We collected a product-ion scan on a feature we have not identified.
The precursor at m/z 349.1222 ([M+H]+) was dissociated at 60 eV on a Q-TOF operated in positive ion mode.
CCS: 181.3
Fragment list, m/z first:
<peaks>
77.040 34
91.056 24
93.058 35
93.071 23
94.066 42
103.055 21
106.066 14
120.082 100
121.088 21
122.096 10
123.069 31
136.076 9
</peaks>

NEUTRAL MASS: 348.1144
PRECURSOR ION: C17H21N2O4S+
FRAGMENTS: 123.069 C7H9NO+, 120.082 C8H10N+, 94.066 C6H8N+, 93.058 C6H7N+, 77.040 C6H5+
DIAGNOSTIC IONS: 77.040 = phenyl
FORMULA: C17H20N2O4S
RDBE: 9
GROUPS: amide; methoxy; aniline nitrogen; sulfonamide; benzene ring
SMILES: COc1cccc(NS(=O)(=O)c2c(C)cc(NC(C)=O)cc2C)c1
NAME: N-{4-[(3-methoxyphenyl)sulfamoyl]-3,5-dimethylphenyl}acetamide
